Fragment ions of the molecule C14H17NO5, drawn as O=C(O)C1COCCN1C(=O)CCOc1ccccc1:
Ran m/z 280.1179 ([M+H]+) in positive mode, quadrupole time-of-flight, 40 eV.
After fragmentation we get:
Abundant (>30%): m/z 77.0395,86.0608,107.0499
Less abundant (5-30%): m/z 79.0550,130.0510,132.0667,149.0614,186.0774
Low abundance (<5%): m/z 103.0548,112.0397,121.0291
Collision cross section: 163.9
